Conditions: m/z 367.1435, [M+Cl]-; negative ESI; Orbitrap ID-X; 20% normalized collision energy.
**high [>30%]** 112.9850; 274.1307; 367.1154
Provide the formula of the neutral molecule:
C18H24N2O4
Give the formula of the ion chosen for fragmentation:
C18H24ClN2O4-
Can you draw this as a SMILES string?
CC(=O)N1CCC(CNC(=O)CCc2cccc3c2OCO3)CC1
